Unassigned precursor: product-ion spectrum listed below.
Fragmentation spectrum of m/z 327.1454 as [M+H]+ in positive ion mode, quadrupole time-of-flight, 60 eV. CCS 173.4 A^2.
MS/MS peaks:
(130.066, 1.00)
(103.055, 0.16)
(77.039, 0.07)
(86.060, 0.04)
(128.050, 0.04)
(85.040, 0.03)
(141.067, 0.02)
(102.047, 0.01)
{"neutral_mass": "326.1379", "formula": "C17H18N4O3", "smiles": "Cc1nnc(C2CN(C(=O)Cc3c[nH]c4ccccc34)CCO2)o1"}
